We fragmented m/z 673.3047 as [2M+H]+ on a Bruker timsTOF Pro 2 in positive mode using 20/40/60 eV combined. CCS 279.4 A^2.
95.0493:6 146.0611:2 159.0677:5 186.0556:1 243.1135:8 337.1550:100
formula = C20H20N2O3
fragments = 337.1550 C20H21N2O3+, 243.1135 C14H15N2O2+, 95.0493 C6H7O+
smiles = Cc1ccc(CN(C(=O)Cn2ccc(=O)c3ccccc32)C2CC2)o1
